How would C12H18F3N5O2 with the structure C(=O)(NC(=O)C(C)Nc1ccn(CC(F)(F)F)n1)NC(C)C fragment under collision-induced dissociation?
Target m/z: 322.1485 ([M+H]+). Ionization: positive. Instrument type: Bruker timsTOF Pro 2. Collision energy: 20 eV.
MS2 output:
MZ,Relative,Annotation
192.075,100.0,C7H9F3N3+
263.076,24.8,C9H10F3N4O2+
237.096,8.0,C8H12F3N4O+
157.098,3.3,C7H13N2O2+
220.069,2.8,C8H9F3N3O+
Collision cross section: 166.2
